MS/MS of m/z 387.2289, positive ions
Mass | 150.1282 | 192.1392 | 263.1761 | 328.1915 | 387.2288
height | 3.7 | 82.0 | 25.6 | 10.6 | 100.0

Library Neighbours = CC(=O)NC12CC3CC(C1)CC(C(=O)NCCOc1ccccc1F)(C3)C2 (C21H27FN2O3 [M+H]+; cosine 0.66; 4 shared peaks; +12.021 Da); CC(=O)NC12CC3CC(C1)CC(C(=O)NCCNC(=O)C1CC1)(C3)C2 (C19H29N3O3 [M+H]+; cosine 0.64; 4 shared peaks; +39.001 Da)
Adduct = [M+H]+
Formula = C22H30N2O4
Precursor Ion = C22H31N2O4+
Groups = amide, methoxy, benzene ring
Smiles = C12CC3CC(NC(C)=O)(C1)CC(C(=O)NCCOc1ccc(OC)cc1)(C2)C3
Name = 3-acetamido-N-[2-(4-methoxyphenoxy)ethyl]adamantane-1-carboxamide
Instrument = Bruker timsTOF Pro 2
Collision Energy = 20 eV
Ccs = 202.5
